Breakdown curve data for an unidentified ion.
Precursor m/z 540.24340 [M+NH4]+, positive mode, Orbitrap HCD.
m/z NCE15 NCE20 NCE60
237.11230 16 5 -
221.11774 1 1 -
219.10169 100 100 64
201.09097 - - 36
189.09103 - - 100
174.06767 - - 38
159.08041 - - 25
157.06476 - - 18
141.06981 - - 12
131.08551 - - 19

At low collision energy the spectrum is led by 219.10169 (C13H15O3+); at high energy, 189.09103 (C12H13O2+) takes over.
FORMULA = C26H34O11
CLASS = Lignans, neolignans and related compounds / Lignan glycosides
SMILES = COc1cc(C2c3cc(O)c(OC)cc3CC(COC3OC(CO)C(O)C(O)C3O)C2CO)ccc1O
